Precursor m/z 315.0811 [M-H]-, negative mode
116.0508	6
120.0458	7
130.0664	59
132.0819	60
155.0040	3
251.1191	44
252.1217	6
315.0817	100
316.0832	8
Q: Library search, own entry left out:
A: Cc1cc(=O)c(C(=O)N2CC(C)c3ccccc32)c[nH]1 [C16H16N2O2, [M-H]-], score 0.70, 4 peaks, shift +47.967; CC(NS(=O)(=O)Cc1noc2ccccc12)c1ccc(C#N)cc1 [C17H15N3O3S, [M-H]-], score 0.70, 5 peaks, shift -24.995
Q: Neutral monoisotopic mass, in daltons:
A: 316.0882
Q: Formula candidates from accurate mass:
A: C16H16N2O3S (+0.7 ppm), C14H18F2N2S2 (+1.4 ppm), C14H13FN6S (-7.2 ppm); 66 CHNOPSFCl formulas within 10 ppm
Q: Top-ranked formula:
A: C16H16N2O3S
Q: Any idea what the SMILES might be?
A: S(N)(=O)(=O)c1ccc(C(=O)N2CC(C)c3ccccc32)cc1
Q: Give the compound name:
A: 4-(3-methyl-2,3-dihydro-1H-indole-1-carbonyl)benzene-1-sulfonamide
Q: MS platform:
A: Bruker timsTOF Pro 2
Q: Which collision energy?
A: stepped 20/40/60 eV
Q: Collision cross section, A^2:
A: 181.6
